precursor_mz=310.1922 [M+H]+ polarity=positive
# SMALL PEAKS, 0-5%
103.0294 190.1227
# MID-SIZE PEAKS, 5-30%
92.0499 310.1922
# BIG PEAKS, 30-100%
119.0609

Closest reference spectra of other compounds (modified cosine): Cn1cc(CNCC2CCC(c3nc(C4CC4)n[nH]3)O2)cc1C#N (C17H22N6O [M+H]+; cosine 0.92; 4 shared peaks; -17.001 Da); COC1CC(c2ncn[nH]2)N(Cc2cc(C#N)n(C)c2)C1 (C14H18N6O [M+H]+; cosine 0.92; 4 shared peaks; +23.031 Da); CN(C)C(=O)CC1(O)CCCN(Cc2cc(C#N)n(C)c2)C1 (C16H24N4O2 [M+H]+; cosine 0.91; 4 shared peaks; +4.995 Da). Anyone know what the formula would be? C19H23N3O. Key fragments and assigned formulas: 119.0609 C7H7N2+, 92.0499 C6H6N+. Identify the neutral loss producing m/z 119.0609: C12H17NO. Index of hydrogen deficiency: 10. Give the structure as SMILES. n1(C)cc(CN2CCCC2(CO)Cc2ccccc2)cc1C#N. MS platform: Bruker timsTOF Pro 2. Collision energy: 20/40/60 eV combined. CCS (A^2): 180.4.
